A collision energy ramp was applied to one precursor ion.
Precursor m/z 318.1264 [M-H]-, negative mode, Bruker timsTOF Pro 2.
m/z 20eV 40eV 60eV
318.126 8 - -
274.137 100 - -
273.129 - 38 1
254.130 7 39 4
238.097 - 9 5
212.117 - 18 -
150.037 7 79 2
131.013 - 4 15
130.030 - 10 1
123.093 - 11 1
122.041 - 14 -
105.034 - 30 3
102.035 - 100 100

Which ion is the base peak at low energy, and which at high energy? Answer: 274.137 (C15H17FN3O-) and 102.035 (C7H4N-), respectively.
What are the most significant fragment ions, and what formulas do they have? 274.137 C15H17FN3O-, 273.129 C15H16FN3O-, 254.130 C15H16N3O-, 212.117 C13H14N3-, 150.037 C8H5FNO-, 131.013 C8H3O2-, 123.093 C7H11N2-, 122.041 C7H5FN-. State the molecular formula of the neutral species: C16H18FN3O3. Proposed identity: 2-{2-fluoro-4-[1-methyl-3-(propan-2-yl)-1H-pyrazole-5-amido]phenyl}acetic acid. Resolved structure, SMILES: CC(C)c1cc(C(=O)Nc2ccc(CC(=O)O)c(F)c2)n(C)n1.
